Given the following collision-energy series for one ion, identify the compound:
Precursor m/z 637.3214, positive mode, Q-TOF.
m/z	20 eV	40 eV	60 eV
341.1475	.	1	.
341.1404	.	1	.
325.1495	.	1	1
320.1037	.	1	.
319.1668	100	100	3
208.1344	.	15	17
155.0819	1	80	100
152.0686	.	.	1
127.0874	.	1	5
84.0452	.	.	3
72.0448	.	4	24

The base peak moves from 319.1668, C17H23N2O4+, at the lowest energy to 155.0819, C7H11N2O2+, at the highest.
ADDUCT	[2M+H]+
FRAGMENTS	319.1668 C17H23N2O4+, 208.1344 C12H18NO2+, 155.0819 C7H11N2O2+, 72.0448 C3H6NO+
FORMULA	C17H22N2O4
SMILES	CC1(C)Cc2cccc(OCCNC(=O)C3CCC(=O)N3)c2O1
